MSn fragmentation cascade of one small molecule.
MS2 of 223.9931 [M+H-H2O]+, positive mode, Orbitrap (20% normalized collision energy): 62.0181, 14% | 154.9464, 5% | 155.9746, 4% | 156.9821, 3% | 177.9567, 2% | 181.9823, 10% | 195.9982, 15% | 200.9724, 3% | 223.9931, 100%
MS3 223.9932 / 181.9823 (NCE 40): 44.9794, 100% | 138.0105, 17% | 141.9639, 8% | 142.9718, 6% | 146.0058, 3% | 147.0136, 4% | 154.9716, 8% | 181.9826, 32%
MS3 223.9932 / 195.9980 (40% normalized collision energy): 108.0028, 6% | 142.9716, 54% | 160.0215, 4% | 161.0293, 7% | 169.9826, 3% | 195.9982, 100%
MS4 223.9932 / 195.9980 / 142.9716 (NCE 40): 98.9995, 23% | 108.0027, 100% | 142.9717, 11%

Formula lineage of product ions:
C10H7ClNOS+, minus C2H2O gives C8H5ClNS+
C10H7ClNOS+, minus CO gives C9H7ClNS+, minus C3H3N gives C6H4ClS+
- Neutral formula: C10H8ClNO2S
- In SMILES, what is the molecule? O=C(O)CCc1nc2cc(Cl)ccc2s1
